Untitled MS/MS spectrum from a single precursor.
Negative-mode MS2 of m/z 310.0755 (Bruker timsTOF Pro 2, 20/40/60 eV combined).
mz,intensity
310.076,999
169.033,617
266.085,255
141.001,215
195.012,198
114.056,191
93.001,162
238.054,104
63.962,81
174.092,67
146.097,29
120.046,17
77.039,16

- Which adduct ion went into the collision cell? [M-H]-
- Anyone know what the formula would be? C14H17NO5S
- Key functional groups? carboxylic acid; amide; sulfone; benzene ring; pyrrolidine
- Proposed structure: CCS(=O)(=O)c1ccccc1C(=O)N1CCC(C(=O)O)C1
